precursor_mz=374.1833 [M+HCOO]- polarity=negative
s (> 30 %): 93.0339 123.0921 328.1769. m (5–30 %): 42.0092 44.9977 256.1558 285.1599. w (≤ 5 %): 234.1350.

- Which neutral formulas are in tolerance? C17H23N5O2 (-0.2 ppm), C9H25ClFN9O (-1.1 ppm), C14H27ClF3N3 (+1.6 ppm), C9H27N7O4S (+1.7 ppm), C14H24FN5O3 (-3.7 ppm); 13 CHNOPSFCl formulas within 5 ppm
- Which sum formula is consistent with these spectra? C17H23N5O2
- The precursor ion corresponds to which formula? C18H24N5O4-
- Neutral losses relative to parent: CH2O2 (formic acid from the adduct) to 328.1769
- Give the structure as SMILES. CC(Oc1ccccc1)C(=O)NCc1nnnn1C1CCCCC1
- Instrument: Orbitrap ID-X
- CE: NCE 15/20/60 merged
